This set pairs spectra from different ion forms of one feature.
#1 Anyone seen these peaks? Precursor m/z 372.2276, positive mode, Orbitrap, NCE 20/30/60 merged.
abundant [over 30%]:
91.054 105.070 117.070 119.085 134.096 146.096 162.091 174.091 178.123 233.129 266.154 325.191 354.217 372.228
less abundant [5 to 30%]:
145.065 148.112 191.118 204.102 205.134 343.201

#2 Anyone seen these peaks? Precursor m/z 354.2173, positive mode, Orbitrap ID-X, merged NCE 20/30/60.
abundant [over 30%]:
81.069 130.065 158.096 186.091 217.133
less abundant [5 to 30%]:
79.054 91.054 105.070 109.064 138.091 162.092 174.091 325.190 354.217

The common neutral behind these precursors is 371.2203 from 372.2276 as [M+H]+; 371.2206 from 354.2173 as [M+H-H2O]+.
Q: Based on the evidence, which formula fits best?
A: C21H29N3O3
Q: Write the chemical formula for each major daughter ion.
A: from the [M+H-H2O]+ precursor, 217.133 C13H17N2O+, 186.091 C12H12NO+, 158.096 C11H12N+, 138.091 C8H12NO+, 130.065 C9H8N+
Q: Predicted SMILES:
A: CC(=O)NCC12CC(C(=O)NCCc3ccccc3)(C1)C1(CCNCC1)O2
